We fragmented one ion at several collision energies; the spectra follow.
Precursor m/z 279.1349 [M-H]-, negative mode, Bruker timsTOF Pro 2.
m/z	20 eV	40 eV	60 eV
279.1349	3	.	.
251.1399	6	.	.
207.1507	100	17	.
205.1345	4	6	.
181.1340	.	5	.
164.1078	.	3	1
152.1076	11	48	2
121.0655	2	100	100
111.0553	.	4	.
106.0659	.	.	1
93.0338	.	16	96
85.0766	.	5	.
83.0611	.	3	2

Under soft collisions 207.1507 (C12H19N2O-) leads; under hard collisions 121.0655 (C8H9O-) leads.
1. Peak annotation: 207.1507 C12H19N2O-; 152.1076 C9H14NO-; 121.0655 C8H9O-; 93.0338 C6H5O-
2. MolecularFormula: C14H20N2O4
3. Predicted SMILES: C1CCCC=C1CC(=O)N1CCN(C(=O)C(=O)O)CC1
